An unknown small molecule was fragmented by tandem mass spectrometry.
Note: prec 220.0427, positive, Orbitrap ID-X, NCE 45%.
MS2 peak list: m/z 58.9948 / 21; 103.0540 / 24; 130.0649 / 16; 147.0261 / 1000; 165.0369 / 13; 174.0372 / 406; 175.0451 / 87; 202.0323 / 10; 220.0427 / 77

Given [M+H]+, one obtains M = 220.0427 - 1.0073 = 219.0354 Da.
Exam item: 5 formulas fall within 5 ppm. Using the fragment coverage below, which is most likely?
C11H9NO2S +0.1 ppm, 100%
C5H8F3NO5 -0.2 ppm, 95%
C6H10ClN5S +4.0 ppm, 1%
On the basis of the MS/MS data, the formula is C11H9NO2S (+0.1 ppm; 8 rings and double bonds).
Product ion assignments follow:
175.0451 C10H9NS+, loss of CHO2
174.0372 C10H8NS+, loss of formic acid (or H2O + CO) (CH2O2)
Annotation: O=C(O)Cc1scnc1-c1ccccc1, C11H9NO2S
